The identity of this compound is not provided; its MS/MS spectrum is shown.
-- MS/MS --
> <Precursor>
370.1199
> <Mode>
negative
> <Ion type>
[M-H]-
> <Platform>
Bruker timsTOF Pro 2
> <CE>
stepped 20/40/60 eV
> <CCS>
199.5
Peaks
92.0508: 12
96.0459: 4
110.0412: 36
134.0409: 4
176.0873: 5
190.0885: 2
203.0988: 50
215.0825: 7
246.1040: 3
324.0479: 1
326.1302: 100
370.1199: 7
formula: C19H18FN3O4
name: 5-({[1-(4-fluorophenyl)-5-(propan-2-yl)-1H-pyrazol-4-yl]formamido}methyl)furan-2-carboxylic acid
smiles: CC(C)c1c(C(=O)NCc2ccc(C(=O)O)o2)cnn1-c1ccc(F)cc1
